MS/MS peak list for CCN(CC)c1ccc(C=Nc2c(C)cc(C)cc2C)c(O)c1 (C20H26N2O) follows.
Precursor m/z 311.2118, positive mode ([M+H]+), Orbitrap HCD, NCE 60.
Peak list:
91.0541,2 | 106.0649,2 | 119.0854,11 | 122.0599,5 | 130.0650,3 | 131.0728,50 | 134.0599,6 | 134.0963,9 | 137.0835,4 | 138.0913,6 | 146.0963,30 | 150.0913,4 | 150.1276,11 | 163.0992,5 | 166.1226,11 | 178.1226,100 | 267.1492,27 | 281.1649,6 | 311.2119,12
